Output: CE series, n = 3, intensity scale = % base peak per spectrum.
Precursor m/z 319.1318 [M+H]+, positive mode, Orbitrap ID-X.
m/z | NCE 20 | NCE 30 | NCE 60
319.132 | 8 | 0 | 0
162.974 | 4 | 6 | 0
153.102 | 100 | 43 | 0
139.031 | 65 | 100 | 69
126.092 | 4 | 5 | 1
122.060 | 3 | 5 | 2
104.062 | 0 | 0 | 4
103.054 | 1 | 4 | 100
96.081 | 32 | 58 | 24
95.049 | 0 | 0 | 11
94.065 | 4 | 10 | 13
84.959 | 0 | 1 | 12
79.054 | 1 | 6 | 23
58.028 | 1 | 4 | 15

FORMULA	C16H19ClN4O
SMILES	CC(c1ccc(Cl)cc1)N(C)C(=O)C1CCc2n[nH]nc2C1
